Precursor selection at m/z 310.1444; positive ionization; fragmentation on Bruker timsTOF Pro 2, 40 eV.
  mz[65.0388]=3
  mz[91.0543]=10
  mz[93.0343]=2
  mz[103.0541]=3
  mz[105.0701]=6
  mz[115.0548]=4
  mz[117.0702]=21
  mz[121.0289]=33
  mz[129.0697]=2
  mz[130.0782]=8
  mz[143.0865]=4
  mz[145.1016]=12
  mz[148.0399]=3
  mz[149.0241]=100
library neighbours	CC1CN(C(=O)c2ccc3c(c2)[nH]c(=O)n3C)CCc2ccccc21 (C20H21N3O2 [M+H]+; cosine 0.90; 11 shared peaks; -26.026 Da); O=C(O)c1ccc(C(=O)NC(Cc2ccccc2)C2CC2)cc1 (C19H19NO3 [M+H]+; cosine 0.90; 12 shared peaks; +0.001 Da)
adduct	[M+H]+
formula	C19H19NO3
smiles	CCC1c2ccccc2CCN1C(=O)c1cccc(C(=O)O)c1
name	3-(1-ethyl-1,2,3,4-tetrahydroisoquinoline-2-carbonyl)benzoic acid
